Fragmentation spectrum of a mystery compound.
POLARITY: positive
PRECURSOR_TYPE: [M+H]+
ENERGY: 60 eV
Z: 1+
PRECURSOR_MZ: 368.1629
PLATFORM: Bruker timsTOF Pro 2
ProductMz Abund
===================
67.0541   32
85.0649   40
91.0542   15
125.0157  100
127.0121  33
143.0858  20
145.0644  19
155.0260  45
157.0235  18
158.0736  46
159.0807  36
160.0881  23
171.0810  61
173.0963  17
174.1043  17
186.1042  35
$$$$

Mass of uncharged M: 367.1550. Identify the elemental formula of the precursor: C19H27ClNO4+. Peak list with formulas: 171.0810 C12H11O+, 159.0807 C11H11O+, 155.0260 C8H8ClO+, 145.0644 C10H9O+, 143.0858 C11H11+, 125.0157 C7H6Cl+, 85.0649 C5H9O+, 67.0541 C5H7+. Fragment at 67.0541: C5H7+. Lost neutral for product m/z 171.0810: C7H16ClNO3. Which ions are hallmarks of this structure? 125.0157 = chlorobenzyl. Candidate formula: C19H26ClNO4. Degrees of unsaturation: 7. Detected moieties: amide, methoxy, benzene ring, aryl chloride. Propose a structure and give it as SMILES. COc1ccc(Cl)cc1C1(CNC(=O)C2CCOCC2)CCOCC1.
